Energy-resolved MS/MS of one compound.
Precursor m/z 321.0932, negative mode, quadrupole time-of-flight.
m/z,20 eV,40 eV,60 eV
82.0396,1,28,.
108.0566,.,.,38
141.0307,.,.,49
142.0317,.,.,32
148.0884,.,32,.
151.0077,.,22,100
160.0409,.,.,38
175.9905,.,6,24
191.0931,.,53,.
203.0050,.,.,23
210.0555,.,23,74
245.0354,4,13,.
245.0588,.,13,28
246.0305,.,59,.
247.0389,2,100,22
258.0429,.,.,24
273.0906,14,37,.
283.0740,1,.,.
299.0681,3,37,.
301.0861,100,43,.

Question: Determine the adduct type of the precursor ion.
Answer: [M-H]-
Question: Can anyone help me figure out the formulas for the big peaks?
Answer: 301.0861 C15H14ClN4O-; 273.0906 C14H14ClN4-; 258.0429 C13H9ClN3O-; 247.0389 C11H8ClN4O-; 246.0305 C11H7ClN4O-; 245.0588 C12H10ClN4-; 245.0354 C12H8ClN3O-; 210.0555 C11H6N4O-
Question: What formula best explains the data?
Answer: C15H16ClFN4O
Question: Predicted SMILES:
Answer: Cc1nc(C2CCCCN2C(=O)c2cc(Cl)ccc2F)n[nH]1
